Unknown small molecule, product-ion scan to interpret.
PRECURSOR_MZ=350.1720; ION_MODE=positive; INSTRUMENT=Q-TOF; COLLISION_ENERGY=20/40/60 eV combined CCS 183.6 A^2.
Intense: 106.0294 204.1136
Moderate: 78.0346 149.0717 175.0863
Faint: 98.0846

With [M+H]+ as the ion type, we get M = 350.1720 - 1.0073 = 349.1647.
Within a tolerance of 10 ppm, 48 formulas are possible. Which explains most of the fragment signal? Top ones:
C18H19N7O -1.1 ppm, 100%
C17H23N3O5 +2.7 ppm, 100%
C15H20FN7O2 -4.4 ppm, 100%
C16H24N5O2P -5.8 ppm, 100%
C17H24ClN5O -6.3 ppm, 100%
On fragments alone C18H19N7O and C17H23N3O5 are a draw. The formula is C18H19N7O (-1.1 ppm, RDBE 13).
Annotated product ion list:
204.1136 C11H14N3O+, loss of C7H6N4
175.0863 C10H11N2O+, loss of C8H9N5
149.0717 C8H9N2O+, loss of C10H11N5
106.0294 C6H4NO+, loss of C12H16N6
78.0346 C5H4N+, loss of C13H16N6O
Substructures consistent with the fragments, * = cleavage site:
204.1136 *CN1CCN(C(=O)c2cccnc2)CC1
175.0863 *CCN(CC*)C(=O)c1cccnc1
106.0294 *C(=O)c1cccnc1
78.0346 *c1cccnc1
Best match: n1nnc(CN2CCN(C(=O)c3cccnc3)CC2)n1-c1ccccc1 [C18H19N7O]
